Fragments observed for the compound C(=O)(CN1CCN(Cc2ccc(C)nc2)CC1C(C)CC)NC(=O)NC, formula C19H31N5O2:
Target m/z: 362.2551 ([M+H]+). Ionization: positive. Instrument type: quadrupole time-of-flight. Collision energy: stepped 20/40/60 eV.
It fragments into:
362.2545 61 C19H32N5O2+
331.2131 999 C18H27N4O2+
261.1356 21 C13H17N4O2+
260.2128 169 C16H26N3+
203.1426 120
161.1078 27 C10H13N2+
140.1312 24 C8H16N2+
108.0811 51 C7H10N+
106.0657 558 C7H8N+
97.0766 60
79.0552 46 C6H7+
77.0395 72 C6H5+
